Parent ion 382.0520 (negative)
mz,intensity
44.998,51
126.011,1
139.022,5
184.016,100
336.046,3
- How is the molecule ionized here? [M+HCOO]-
- Molecular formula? C16H16ClNO3S
- Assign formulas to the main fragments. 336.046 C16H15ClNO3S-
- IHD? 9
- Which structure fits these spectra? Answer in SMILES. CC(=O)c1ccc(CCNC(=O)COc2ccc(Cl)cc2)s1
- Which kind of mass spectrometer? Orbitrap ID-X
- Energy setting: NCE 20%
